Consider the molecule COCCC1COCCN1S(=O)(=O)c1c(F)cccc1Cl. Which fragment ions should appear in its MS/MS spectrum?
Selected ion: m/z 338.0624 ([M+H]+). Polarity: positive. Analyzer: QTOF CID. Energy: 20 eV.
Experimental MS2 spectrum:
BEGIN PEAKS
84.045 = 19% "C4H6NO+"
192.953 = 3% "C6H3ClFO2S+"
235.995 = 12% "C8H8ClFNO2S+"
278.006 = 100% "C10H10ClFNO3S+"
306.037 = 17% "C12H14ClFNO3S+"
338.063 = 2% "C13H18ClFNO4S+"
END PEAKS
Collision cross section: 160.4
